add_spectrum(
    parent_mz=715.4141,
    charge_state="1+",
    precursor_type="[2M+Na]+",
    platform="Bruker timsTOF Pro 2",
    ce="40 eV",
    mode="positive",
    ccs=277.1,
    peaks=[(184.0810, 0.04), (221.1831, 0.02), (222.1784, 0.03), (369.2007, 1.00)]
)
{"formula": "C17H26N6O2", "groups": "amide; tertiary amine; piperidine", "smiles": "Cc1nc(C)n(CC2CCCN(C(C)C(=O)Nc3cc(C)on3)C2)n1"}
